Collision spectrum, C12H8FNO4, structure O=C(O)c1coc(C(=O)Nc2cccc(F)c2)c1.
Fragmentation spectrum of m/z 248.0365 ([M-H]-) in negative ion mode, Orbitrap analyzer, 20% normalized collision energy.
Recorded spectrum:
134.0404 100
176.0508 79
184.0029 6
204.0456 46
